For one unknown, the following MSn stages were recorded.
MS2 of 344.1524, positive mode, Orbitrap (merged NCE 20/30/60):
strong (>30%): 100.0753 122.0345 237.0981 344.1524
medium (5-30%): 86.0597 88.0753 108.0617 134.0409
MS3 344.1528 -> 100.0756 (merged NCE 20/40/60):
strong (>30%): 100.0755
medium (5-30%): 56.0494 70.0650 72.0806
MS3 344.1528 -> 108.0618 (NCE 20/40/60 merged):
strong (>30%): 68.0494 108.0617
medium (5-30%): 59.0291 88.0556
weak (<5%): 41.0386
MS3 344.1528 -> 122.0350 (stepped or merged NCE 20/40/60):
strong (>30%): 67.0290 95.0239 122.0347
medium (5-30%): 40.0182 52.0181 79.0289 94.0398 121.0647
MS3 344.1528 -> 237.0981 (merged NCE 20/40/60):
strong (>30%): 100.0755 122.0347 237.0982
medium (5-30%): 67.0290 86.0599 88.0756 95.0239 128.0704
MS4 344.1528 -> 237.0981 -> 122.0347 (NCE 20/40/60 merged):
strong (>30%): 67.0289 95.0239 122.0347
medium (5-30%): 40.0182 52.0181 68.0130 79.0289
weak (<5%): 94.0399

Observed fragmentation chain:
C14H20F2N5O3+ -(C9H10F2N4O2)-> C5H10NO+
C14H20F2N5O3+ -(C10H12N4O3)-> C4H8F2N+
C14H20F2N5O3+ -(C9H16F2N2O2)-> C5H4N3O+
C14H20F2N5O3+ -(C4H7F2N)-> C10H13N4O3+ -(C5H9NO2)-> C5H4N3O+
What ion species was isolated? [M+H]+. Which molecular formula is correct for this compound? C14H19F2N5O3. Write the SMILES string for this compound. O=C(Cn1cc(NC(=O)N2CCC(F)(F)C2)cn1)N1CCOCC1.
